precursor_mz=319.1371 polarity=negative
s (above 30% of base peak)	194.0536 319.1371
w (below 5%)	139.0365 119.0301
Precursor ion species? [M-H]-
Neutral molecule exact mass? 320.1449
Possible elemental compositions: C16H26F2S2 (-0.1 ppm), C16H18F2N4O (-1.5 ppm), C15H22F2O5 (+2.6 ppm); 19 CHNOPSFCl formulas within 5 ppm
Anyone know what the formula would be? C16H18F2N4O
In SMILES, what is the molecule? O=C(CCC1CCNC1)Nc1cc(-c2cc(F)cc(F)c2)[nH]n1
Which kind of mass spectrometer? Orbitrap ID-X
Which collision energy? NCE 20/45/60 merged
